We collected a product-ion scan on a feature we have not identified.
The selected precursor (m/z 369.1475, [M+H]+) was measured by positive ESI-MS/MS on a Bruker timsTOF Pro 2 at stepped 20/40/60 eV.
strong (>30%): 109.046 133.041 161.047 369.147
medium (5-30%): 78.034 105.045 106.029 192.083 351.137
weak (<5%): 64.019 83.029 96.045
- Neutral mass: 368.1397
- What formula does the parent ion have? C18H18FN6O2+
- Losses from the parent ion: H2O (water) to 351.137
- Give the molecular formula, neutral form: C18H17FN6O2
- Ring/double-bond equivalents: 13
- 2D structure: c1cc(F)ccc1CN1CCC(NC(=O)c2cnc3c(c2)nnn3C)C1=O
